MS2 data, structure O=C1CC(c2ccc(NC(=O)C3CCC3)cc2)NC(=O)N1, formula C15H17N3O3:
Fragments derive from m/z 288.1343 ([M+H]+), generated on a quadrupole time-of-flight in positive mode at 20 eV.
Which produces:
s, 30-100%: m/z 228.102 [C14H14NO2+]
m, 5-30%: m/z 288.134 [C15H18N3O3+] 245.129 [C14H17N2O2+] 146.061 [C9H8NO+]
CCS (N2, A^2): 177.8
